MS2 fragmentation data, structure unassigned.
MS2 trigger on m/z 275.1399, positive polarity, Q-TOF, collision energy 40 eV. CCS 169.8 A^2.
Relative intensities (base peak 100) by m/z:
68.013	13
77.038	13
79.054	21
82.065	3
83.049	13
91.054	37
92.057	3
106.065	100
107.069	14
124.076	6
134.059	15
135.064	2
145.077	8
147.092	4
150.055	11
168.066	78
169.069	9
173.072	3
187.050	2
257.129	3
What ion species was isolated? [M+H]+. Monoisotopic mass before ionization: 274.1317. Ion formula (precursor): C15H19N2O3+. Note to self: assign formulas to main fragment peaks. 168.066 C8H10NO3+, 150.055 C8H8NO2+, 134.059 C8H8NO+, 106.065 C7H8N+, 91.054 C7H7+, 79.054 C6H7+, 77.038 C6H5+, 68.013 C3H2NO+. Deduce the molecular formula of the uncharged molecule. C15H18N2O3. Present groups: amide, alcohol, benzene ring. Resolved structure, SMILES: Cc1ccc(NC(=O)c2cc(CCC(C)O)on2)cc1.
